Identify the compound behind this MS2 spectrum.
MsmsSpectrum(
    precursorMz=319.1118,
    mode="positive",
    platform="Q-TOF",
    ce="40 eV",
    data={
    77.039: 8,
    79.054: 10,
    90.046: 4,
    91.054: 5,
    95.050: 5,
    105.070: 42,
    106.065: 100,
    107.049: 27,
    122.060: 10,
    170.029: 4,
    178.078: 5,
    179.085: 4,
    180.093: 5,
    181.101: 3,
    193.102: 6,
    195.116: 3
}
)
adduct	[M+H]+
neutral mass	318.1038
precursor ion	C16H19N2O3S+
fragments	106.065 C7H8N+; 105.070 C8H9+; 91.054 C7H7+; 79.054 C6H7+; 77.039 C6H5+
diagnostic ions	91.054 = benzyl/tropylium, 77.039 = phenyl
formula	C16H18N2O3S
rdbe	9
groups	amide, sulfonamide, benzene ring
smiles	Cc1ccccc1CC(=O)NCc1ccc(S(N)(=O)=O)cc1
